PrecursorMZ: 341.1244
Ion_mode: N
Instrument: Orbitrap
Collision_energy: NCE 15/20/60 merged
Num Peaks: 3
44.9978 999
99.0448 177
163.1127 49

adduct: [M+HCOO]-
neutral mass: 296.1260
formula: C15H20O6
fragments: 163.1127 C11H15O-, 99.0448 C5H7O2-, 44.9978 CHO2-
rdbe: 6
class: Organoheterocyclic compounds > Pyrans > Pyranones and derivatives
smiles: CC=C(C)C(=O)OC1C=CC(=O)OC1C=CC(O)C(C)O
name: Phomopsolide B
main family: Diaporthaceae
